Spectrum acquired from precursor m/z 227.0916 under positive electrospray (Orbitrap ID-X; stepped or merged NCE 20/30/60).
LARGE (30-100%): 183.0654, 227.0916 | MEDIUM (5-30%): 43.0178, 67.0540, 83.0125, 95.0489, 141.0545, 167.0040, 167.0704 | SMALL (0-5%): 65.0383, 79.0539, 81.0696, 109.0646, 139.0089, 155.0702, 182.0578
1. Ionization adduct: [M+H]+
2. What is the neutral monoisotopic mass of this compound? 226.0841
3. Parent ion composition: C11H15O5+
4. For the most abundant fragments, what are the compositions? 183.0654 C9H11O4+; 167.0704 C9H11O3+; 155.0702 C8H11O3+; 141.0545 C7H9O3+; 95.0489 C6H7O+; 83.0125 C4H3O2+; 67.0540 C5H7+; 43.0178 C2H3O+
5. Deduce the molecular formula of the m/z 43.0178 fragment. C2H3O+
6. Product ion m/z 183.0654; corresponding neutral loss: C2H4O
7. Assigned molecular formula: C11H14O5
8. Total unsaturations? 5
9. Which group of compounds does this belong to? Organoheterocyclic compounds > Pyrans > Pyranones and derivatives
10. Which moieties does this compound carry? phenol; alcohol
11. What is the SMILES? Cc1c(O)c2c(oc1=O)C(C)(O)C(C)OC2
